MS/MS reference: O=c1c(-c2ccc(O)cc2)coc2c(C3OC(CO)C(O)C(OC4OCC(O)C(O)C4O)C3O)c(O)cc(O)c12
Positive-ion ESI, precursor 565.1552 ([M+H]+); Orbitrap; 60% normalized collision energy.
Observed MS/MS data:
(73.0282, 13)
(195.0288, 4)
(227.0707, 6)
(239.0711, 4)
(243.0292, 5)
(243.0655, 8)
(256.0738, 4)
(267.0649, 7)
(271.0602, 5)
(283.0608, 89)
(284.0686, 29)
(295.0608, 13)
(297.0765, 11)
(307.0606, 4)
(309.0764, 9)
(313.0712, 100)
(323.0922, 24)
(325.0714, 5)
(337.0713, 23)
(351.0875, 4)
